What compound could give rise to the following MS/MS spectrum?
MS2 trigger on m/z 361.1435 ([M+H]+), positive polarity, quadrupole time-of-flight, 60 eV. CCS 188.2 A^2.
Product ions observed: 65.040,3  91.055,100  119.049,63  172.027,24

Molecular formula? C18H21ClN4O2. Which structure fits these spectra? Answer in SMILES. Cc1ccc(C(=O)NC2CCN(c3cnn(C)c(=O)c3Cl)CC2)cc1. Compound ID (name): N-[1-(5-chloro-1-methyl-6-oxo-1,6-dihydropyridazin-4-yl)piperidin-4-yl]-4-methylbenzamide.
